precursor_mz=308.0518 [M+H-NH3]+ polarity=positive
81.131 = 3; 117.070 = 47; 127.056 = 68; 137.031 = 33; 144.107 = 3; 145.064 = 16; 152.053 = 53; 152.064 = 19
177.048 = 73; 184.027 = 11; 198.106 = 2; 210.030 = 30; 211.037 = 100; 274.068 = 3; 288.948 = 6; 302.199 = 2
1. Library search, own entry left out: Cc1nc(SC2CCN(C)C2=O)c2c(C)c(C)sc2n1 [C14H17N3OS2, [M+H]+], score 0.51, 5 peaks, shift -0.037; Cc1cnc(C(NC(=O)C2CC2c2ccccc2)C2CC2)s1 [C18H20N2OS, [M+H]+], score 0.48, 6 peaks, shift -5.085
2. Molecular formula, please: C13H16N4O2S2
3. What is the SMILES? C(=O)(CCSc1nc(C)nc2sc(C)c(C)c12)NC(N)=O
4. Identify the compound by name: [3-({2,5,6-trimethylthieno[2,3-d]pyrimidin-4-yl}sulfanyl)propanoyl]urea
5. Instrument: Bruker timsTOF Pro 2
6. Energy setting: 40 eV
7. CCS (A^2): 166.5
